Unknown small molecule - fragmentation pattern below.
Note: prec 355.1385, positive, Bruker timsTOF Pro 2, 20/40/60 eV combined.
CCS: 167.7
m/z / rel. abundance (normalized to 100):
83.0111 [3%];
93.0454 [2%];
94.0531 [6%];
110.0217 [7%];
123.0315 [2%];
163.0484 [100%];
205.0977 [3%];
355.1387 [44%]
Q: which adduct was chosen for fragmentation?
[M+H]+
State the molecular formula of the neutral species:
C16H17F3N4O2
Ring/double-bond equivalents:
9
Substructures:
aniline nitrogen; carbamate; benzene ring; pyrazole; trifluoromethyl
Any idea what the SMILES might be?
Cc1c(NCc2ccn(CC(F)(F)F)n2)cccc1N1CCOC1=O
